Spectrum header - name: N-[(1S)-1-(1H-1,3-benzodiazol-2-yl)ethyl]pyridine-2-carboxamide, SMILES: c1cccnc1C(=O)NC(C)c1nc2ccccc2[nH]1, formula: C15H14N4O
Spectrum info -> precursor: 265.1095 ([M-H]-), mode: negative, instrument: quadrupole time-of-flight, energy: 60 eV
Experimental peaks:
Large (> 30 %) at m/z 143.0617 [C9H7N2-], 117.0462 [C7H5N2-].
Medium (5–30 %) at m/z 141.0458 [C9H5N2-].
Small (≤ 5 %) at m/z 116.0531.
